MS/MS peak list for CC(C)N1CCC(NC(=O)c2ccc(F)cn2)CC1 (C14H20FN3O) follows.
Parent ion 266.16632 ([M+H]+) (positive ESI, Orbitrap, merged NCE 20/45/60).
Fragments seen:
strong (>30%): 84.08056 [C5H10N+] 126.12757 [C8H16N+] 266.16624 [C14H21FN3O+]
medium (5-30%): 55.05405 [C4H7+] 56.04931 [C3H6N+] 142.02971
weak (<5%): 42.03375 [C2H4N+] 67.05401 [C5H7+] 72.08058 [C4H10N+] 114.03469 123.03512 [C6H4FN2+] 179.06156 [C9H8FN2O+]
